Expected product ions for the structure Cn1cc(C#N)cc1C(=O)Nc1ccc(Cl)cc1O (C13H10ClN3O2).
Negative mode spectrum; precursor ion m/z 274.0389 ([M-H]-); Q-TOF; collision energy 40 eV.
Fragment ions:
76.020 (5, C5H2N-), 91.030 (4, C5H3N2-), 103.031 (12, C6H3N2-), 105.046 (12, C6H5N2-), 132.009 (42, C7H2NO2-), 167.986 (100, C7H3ClNO2-)
